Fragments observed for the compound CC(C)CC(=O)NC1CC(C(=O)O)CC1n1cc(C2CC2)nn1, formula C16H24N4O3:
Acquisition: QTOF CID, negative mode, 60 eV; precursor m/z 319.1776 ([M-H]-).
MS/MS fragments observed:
strong (>30%): 108.056
medium (5-30%): 81.044 100.077 121.077 163.123
weak (<5%): 80.050 92.050 125.073 134.086 148.100
